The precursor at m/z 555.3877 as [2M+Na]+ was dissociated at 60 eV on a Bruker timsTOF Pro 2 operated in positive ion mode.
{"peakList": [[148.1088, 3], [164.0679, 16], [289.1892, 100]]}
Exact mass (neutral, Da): 266.1994
Best-fit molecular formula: C15H26N2O2
Precursor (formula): C30H52N4NaO4+
Major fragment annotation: 289.1892 C15H26N2NaO2+; 164.0679 C7H11NNaO2+
Q: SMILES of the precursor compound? C1CC2CCCN(C(=O)NCCC3CCCO3)C2C1
